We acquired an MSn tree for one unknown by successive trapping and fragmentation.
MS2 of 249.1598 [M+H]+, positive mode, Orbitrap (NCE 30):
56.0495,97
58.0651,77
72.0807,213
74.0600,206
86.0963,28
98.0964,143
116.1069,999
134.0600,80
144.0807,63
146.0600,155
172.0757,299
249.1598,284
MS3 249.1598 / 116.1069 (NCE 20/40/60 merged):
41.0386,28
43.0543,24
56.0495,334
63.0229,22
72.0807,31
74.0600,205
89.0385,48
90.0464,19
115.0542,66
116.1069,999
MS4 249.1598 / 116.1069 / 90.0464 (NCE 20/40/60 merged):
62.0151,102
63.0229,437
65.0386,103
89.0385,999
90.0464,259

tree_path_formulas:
C14H21N2O2+, minus C8H7NO gives C6H14NO+
Question: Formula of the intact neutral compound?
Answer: C14H20N2O2
Question: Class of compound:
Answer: Indoles and derivatives / Indoles
Question: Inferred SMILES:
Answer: CC(C)NCC(O)COc1cccc2[nH]ccc12
Question: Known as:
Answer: pindolol
